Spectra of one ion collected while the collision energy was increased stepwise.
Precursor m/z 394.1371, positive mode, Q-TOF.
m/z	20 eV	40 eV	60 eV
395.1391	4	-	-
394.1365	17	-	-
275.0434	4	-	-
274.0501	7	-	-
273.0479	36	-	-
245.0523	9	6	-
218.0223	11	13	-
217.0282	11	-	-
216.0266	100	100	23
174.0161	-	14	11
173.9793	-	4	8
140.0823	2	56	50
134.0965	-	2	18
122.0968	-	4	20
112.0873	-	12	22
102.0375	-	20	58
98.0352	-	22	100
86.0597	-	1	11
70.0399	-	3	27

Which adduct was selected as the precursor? [M+H]+
Fragmentation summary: 216.0266 C7H10N3OS2+; 174.0161 C5H8N3S2+; 134.0965 C9H12N+; 122.0968 C8H12N+
What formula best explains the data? C17H23N5O2S2
Connectivity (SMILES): Cc1cccc(NC(=O)CNC(=O)CSc2nnc(NC(C)C)s2)c1C
